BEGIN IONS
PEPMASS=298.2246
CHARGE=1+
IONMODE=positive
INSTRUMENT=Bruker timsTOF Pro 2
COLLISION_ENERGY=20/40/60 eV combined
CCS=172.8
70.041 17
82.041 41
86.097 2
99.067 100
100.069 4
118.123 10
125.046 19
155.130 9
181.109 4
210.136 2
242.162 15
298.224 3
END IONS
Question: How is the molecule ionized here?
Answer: [M+H]+
Question: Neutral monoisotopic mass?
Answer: 297.2165
Question: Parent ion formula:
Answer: C14H28N5O2+
Question: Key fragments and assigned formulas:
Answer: 242.162 C10H20N5O2+; 181.109 C8H13N4O+; 155.130 C7H15N4+; 125.046 C4H5N4O+; 118.123 C6H16NO+; 99.067 C3H7N4+; 82.041 C3H4N3+; 70.041 C2H4N3+
Question: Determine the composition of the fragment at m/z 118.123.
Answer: C6H16NO+
Question: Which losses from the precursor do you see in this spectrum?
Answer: C4H8 (butene) to 242.162
Question: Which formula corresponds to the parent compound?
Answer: C14H27N5O2
Question: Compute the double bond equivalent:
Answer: 4
Question: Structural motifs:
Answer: methoxy, urea
Question: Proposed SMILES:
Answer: COC(CNC(=O)NCc1ncnn1C(C)(C)C)C(C)C
